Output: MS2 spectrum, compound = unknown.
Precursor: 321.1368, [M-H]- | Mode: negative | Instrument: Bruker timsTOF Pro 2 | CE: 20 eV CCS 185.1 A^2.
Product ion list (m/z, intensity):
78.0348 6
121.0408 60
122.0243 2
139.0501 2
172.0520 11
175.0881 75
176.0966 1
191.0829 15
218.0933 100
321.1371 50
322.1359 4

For [M-H]- the neutral molecule weighs 321.1368 + 1.0073 = 322.1441.
Against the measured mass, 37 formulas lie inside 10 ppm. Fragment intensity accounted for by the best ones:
C15H19FN4O3 -0.1 ppm, 98%
C11H18N10S +1.3 ppm, 98%
C18H18N4O2 +3.4 ppm, 98%
C13H19ClN8 +6.1 ppm, 98%
Explained-intensity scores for C18H18N4O2 and C11H18N10S are indistinguishable; the molecular formula is C18H18N4O2 (+3.4 ppm, RDBE 12).
Annotated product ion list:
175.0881 C10H11N2O-, loss of C8H6N2O
172.0520 C9H6N3O-, loss of C9H11NO
121.0408 C6H5N2O-, loss of C12H12N2O
78.0348 C5H4N-, loss of C13H13N3O2
Suggested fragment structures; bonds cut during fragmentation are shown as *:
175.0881 *C(NC(=O)c1ccncc1)C(C)C
172.0520 *NC(*)c1nc(-c2ccccc2)no1
121.0408 *NC(=O)c1ccncc1
78.0348 *c1ccncc1
Confirmed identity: N-[2-methyl-1-(3-phenyl-1,2,4-oxadiazol-5-yl)propyl]pyridine-4-carboxamide, C18H18N4O2, CC(C)C(NC(=O)c1ccncc1)c1nc(-c2ccccc2)no1
